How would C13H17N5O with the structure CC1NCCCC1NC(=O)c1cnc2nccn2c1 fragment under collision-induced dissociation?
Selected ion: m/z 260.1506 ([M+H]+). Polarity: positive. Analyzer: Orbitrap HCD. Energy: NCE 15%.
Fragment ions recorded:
260.1501 = 100.0
243.1238 = 9.1
98.0961 = 15.2
